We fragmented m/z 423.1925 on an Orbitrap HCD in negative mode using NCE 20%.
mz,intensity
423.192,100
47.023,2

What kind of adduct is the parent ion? [M-H]-
Formula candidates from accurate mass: C15H30FN6O5P (-0.4 ppm), C25H24N6O (-3.3 ppm), C16H33Cl2F3N4O (+3.4 ppm); 65 CHNOPSFCl formulas within 5 ppm
What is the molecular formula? C25H24N6O
